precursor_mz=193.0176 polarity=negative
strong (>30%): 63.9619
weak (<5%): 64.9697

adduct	[M-H]-
formula	C6H10O5S
smiles	COC1(C(=O)O)CCS(=O)(=O)C1
instrument	Orbitrap ID-X
collision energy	NCE 60
